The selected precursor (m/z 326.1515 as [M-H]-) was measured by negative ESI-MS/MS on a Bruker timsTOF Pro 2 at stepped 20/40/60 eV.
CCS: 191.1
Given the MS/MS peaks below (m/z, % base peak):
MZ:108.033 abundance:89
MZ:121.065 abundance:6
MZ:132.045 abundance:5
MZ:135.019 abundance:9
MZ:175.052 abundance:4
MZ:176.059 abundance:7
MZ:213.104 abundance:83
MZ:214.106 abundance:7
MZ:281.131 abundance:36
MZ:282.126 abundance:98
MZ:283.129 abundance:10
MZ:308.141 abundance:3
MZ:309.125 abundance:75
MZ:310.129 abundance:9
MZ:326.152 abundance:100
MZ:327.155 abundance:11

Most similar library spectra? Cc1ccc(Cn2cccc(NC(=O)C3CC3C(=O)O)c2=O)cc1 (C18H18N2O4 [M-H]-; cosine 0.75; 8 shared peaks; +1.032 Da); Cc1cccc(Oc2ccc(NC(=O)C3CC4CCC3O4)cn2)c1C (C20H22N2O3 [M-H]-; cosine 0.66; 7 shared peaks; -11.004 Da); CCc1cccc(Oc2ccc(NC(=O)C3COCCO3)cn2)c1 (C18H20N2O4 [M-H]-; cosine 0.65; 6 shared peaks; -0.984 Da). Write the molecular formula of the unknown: C18H21N3O3. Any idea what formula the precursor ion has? C18H20N3O3-. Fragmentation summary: 309.125 C18H17N2O3-, 282.126 C16H16N3O2-, 281.131 C17H17N2O2-, 213.104 C13H13N2O-, 176.059 C9H8N2O2-, 135.019 C6H3N2O2-, 121.065 C8H9O-, 108.033 C5H4N2O-. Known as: 1-amino-N-[6-(2,3-dimethylphenoxy)pyridin-3-yl]-3-hydroxycyclobutane-1-carboxamide. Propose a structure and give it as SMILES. Cc1cccc(Oc2ccc(NC(=O)C3(N)CC(O)C3)cn2)c1C.
